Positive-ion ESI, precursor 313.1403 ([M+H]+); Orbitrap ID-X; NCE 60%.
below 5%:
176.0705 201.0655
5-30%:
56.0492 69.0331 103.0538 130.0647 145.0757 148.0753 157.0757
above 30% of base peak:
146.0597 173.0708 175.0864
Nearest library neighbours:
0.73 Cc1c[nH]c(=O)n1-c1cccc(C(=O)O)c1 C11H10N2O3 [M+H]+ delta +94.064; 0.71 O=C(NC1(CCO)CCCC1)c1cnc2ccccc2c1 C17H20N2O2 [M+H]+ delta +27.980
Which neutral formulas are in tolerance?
C15H16N6O2 (-1.4 ppm), C14H20N2O6 (+2.8 ppm), C13H25ClO6 (-3.0 ppm); 20 CHNOPSFCl formulas within 5 ppm
Deduce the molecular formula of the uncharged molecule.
C15H16N6O2
Main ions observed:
175.0864 C10H11N2O+, 173.0708 C10H9N2O+, 146.0597 C9H8NO+
Which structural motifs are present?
amide, benzene ring, pyridine
Give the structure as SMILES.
Cc1cc(=O)[nH]c2cc(NC(=O)CCCn3cnnn3)ccc12
